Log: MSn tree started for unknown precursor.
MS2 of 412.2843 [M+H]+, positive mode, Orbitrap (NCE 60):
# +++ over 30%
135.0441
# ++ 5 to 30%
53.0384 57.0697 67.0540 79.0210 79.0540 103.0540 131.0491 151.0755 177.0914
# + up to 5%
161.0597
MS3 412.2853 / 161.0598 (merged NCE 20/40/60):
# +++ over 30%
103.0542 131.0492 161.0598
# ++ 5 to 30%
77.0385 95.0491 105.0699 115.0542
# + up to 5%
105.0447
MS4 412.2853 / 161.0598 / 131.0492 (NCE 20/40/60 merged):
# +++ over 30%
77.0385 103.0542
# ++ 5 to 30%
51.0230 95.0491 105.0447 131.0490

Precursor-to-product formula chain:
C26H38NO3+, minus C16H29NO gives C10H9O2+, minus CH2O gives C9H7O+
formula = C26H37NO3
class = Benzodioxoles
smiles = CC(C)CNC(=O)C=CC=CCCCCCCCCC=Cc1ccc2c(c1)OCO2
name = Brachystamide b
